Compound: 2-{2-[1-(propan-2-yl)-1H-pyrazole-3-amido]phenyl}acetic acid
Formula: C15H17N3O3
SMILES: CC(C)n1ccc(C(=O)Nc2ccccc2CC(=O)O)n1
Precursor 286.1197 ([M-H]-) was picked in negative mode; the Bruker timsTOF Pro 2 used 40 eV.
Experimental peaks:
peakList = {109.0760: (1000, "C6H9N2-"), 93.0458: (422, "C5H5N2-"), 132.0437: (162, "C8H6NO-"), 242.1259: (122, "C14H16N3O-"), 200.0832: 109, 200.0974: 58}
Collision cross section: 258.2
